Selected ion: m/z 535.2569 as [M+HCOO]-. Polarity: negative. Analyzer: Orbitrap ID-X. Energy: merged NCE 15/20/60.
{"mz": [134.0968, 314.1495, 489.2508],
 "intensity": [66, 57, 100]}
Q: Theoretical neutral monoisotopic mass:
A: 490.2580
Q: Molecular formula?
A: C28H34N4O4
Q: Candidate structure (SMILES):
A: CC(C)c1ccc(NC(=O)CN2C(=O)C3CCCCN3c3ccc(C(=O)N4CCOCC4)cc32)cc1
